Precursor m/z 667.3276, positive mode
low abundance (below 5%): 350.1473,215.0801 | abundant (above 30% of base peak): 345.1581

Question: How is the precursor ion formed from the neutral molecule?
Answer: [2M+Na]+
Question: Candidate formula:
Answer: C20H22N2O2
Question: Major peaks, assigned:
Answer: 345.1581 C20H22N2NaO2+
Question: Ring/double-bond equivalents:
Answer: 11
Question: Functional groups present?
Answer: amide, benzene ring
Question: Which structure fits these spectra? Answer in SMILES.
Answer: O=C(CCNC(=O)c1ccccc1)NC1CCCc2ccccc21
Question: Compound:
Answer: 3-(phenylformamido)-N-(1,2,3,4-tetrahydronaphthalen-1-yl)propanamide
Question: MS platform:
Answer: Bruker timsTOF Pro 2
Question: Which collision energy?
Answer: 60 eV
Question: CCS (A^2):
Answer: 255.5
